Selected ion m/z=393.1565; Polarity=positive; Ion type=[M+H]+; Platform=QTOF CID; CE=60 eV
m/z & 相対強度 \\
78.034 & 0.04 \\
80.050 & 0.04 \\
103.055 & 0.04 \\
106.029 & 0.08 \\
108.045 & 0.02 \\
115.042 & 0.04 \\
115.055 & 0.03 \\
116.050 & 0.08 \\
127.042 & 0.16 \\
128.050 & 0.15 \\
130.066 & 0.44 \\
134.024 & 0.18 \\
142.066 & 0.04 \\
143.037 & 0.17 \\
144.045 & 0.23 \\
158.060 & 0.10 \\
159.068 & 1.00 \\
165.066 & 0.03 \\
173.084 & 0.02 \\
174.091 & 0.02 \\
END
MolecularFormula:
C21H20N4O4
Name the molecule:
5-[2-(2-methoxyquinoline-4-carbonyl)-2-azabicyclo[2.1.1]hexan-5-yl]-N-methyl-1,3-oxazole-4-carboxamide
Molecular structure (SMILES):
CNC(=O)c1ncoc1C1C2CC1N(C(=O)c1cc(OC)nc3ccccc13)C2
